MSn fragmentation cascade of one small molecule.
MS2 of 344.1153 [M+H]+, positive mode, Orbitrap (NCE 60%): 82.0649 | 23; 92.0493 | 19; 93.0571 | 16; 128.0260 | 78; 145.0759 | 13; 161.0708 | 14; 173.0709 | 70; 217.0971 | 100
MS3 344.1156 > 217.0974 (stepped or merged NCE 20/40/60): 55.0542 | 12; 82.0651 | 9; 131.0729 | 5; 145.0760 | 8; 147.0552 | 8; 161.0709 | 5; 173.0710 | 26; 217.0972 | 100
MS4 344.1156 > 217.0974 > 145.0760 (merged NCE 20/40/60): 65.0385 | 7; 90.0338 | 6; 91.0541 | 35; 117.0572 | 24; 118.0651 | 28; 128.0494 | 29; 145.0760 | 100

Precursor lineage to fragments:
C18H19ClN3O2+ -(C6H6ClN)-> C12H13N2O2+ -(C3H4O2)-> C9H9N2+
formula: C18H18ClN3O2
smiles: O=C(Nc1cccc(N2CCCCC2=O)c1)Nc1ccccc1Cl
